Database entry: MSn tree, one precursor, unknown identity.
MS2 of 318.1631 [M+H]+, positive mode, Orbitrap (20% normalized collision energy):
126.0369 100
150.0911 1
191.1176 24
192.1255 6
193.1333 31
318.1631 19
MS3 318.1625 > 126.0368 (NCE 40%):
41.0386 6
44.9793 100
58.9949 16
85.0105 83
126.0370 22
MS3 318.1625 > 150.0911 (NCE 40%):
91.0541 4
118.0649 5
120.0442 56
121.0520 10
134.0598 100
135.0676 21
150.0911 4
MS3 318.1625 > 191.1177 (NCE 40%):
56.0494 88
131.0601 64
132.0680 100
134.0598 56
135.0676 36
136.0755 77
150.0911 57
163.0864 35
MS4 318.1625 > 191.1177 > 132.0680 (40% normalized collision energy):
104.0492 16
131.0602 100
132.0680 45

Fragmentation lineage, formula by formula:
C17H24N3OS+ -(C11H16N2O)-> C6H8NS+
C17H24N3OS+ -(C8H12N2S)-> C9H12NO+
C17H24N3OS+ -(C6H9NS)-> C11H15N2O+ -(C3H7O)-> C8H8N2+
1. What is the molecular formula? C17H23N3OS
2. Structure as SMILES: COc1ccccc1N1CCN(Cc2sc(C)nc2C)CC1
